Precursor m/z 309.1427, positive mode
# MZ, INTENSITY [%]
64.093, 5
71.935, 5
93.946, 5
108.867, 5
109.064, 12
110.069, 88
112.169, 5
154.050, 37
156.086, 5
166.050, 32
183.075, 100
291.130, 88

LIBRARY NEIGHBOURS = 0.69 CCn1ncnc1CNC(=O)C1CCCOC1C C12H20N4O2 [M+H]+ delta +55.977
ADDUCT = [M+H]+
FORMULA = C13H19F3N2O3
SMILES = NC(=O)C1CN(C(=O)C2(O)CCCCC2)CC1C(F)(F)F
INSTRUMENT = Bruker timsTOF Pro 2
COLLISION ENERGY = stepped 20/40/60 eV
CCS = 158.9
